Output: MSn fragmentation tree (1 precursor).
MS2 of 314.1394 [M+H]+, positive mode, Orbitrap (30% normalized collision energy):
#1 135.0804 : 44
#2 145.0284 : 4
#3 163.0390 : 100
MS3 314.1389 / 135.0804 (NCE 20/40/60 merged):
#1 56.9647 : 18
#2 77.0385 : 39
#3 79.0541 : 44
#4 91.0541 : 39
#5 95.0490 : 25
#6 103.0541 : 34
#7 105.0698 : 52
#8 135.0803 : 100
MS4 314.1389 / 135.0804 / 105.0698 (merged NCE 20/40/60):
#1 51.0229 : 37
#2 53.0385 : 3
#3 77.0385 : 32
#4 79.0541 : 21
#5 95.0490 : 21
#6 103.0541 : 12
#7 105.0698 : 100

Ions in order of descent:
C18H20NO4+, minus C9H9NO3 gives C9H11O+, minus CH2O gives C8H9+
Neutral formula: C18H19NO4
Name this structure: N-Caffeoyl O-methyltyramine
Candidate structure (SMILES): COc1ccc(CCNC(=O)C=Cc2ccc(O)c(O)c2)cc1
